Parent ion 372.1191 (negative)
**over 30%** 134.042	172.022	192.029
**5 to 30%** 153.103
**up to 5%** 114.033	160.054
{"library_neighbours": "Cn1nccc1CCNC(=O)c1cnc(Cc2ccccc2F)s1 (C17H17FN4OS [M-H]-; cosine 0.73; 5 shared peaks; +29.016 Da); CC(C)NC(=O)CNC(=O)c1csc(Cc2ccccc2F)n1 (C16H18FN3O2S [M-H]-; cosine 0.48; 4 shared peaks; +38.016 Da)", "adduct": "[M-H]-", "formula": "C19H20FN3O2S", "precursor_ion": "C19H19FN3O2S-", "fragments": "192.029 C10H7FNS-, 172.022 C10H6NS-, 153.103 C8H13N2O-", "name": "N-cyclopropyl-1-{2-[(2-fluorophenyl)methyl]-1,3-thiazole-5-carbonyl}pyrrolidine-2-carboxamide", "smiles": "C1(NC(=O)C2CCCN2C(=O)c2cnc(Cc3ccccc3F)s2)CC1", "instrument": "Bruker timsTOF Pro 2", "collision_energy": "40 eV", "ccs": "194.3"}
